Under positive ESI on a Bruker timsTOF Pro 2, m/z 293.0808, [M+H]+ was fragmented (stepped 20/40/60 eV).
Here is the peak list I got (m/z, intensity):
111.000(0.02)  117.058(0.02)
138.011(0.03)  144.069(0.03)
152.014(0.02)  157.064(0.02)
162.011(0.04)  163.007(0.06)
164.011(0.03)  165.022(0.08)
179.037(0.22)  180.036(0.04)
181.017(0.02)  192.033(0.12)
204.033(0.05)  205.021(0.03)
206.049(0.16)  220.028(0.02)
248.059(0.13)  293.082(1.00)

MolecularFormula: C13H13ClN4O2. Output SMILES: NC(=O)C1CN(c2ncnc3cc(Cl)ccc23)CCO1.
